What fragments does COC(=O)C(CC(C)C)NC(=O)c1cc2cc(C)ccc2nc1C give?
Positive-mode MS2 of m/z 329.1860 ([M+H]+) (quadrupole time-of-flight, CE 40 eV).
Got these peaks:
strong (>30%): 156.081 [C11H10N+] 184.076 [C12H10NO+]
medium (5-30%): 129.070 269.165 [C17H21N2O+]
weak (<5%): 141.058 [C10H7N+] 186.092 [C12H12NO+] 329.187 [C19H25N2O3+]
Ion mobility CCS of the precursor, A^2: 187.2
